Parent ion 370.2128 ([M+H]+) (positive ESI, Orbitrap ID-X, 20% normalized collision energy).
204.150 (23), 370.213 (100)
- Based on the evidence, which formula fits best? C21H27N3O3
- What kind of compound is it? Benzene and substituted derivatives / Benzoic acids and derivatives
- Translate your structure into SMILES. CCOC(=O)c1ccc(OCCC2CCN(c3ccc(C)nn3)CC2)cc1
- What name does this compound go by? Pirodavir
